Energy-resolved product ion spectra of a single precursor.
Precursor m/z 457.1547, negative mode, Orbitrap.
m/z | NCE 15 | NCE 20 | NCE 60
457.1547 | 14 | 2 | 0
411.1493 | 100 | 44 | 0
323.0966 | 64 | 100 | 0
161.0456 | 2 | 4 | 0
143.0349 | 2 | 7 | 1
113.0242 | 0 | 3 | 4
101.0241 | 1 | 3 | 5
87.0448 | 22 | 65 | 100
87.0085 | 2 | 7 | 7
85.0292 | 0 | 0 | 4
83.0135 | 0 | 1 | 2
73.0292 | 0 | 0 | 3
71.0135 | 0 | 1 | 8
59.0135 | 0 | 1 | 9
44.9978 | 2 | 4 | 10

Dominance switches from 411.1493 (C16H27O12-) to 87.0448 (C4H7O2-) across the collision energy range.
Question: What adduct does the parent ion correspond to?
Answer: [M+HCOO]-
Question: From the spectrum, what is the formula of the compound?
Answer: C16H28O12
Question: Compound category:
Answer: Carbohydrates and carbohydrate conjugates
Question: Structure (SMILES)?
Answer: CC(C)C(=O)OC1C(O)C(CO)OC(OC2OC(CO)C(O)C(O)C2O)C1O
